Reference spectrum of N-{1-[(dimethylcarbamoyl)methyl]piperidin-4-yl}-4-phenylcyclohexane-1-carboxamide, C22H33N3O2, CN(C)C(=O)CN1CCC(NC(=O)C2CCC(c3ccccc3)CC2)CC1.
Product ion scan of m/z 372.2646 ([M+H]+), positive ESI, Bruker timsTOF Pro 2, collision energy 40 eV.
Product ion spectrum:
67.054 / 3, 70.066 / 95, 81.070 / 26, 91.055 / 95, 96.081 / 51, 105.071 / 2, 113.108 / 100, 115.087 / 7, 117.070 / 12, 124.077 / 4, 159.117 / 73, 169.134 / 19, 186.161 / 11, 187.112 / 4, 256.170 / 70, 270.186 / 17, 299.212 / 56, 372.266 / 7
